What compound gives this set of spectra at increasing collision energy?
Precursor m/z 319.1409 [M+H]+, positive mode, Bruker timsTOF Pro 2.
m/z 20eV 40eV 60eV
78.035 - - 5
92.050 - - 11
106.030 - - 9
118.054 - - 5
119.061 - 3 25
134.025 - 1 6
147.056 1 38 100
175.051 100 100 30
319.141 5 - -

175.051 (C9H7N2O2+) dominates at low energy and 147.056 (C8H7N2O+) at high energy.
Question: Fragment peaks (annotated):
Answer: 175.051 C9H7N2O2+, 147.056 C8H7N2O+, 119.061 C7H7N2+, 92.050 C6H6N+
Question: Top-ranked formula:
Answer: C15H18N4O4
Question: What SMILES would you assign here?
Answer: n1c(-c2ccoc2)c(C(=O)N2CCOC(C(=O)NC)C2)cn1C
Question: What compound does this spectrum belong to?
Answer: 4-[3-(furan-3-yl)-1-methyl-1H-pyrazole-4-carbonyl]-N-methylmorpholine-2-carboxamide
